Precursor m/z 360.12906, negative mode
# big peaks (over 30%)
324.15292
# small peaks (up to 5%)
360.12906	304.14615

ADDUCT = [M+Cl]-
CANDIDATE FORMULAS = C10H23N5O7 (-0.3 ppm), C16H21F2N3O2 (-1.6 ppm), C11H24FN5O3S (+3.9 ppm); 16 CHNOPSFCl formulas within 5 ppm
FORMULA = C16H21F2N3O2
FRAGMENTS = 324.15292 C16H20F2N3O2-
SMILES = O=C(Nc1cnc2c(c1)CCCC2)N1CCC(F)(F)C(CO)C1
INSTRUMENT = Orbitrap ID-X
COLLISION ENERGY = 20% (normalized)
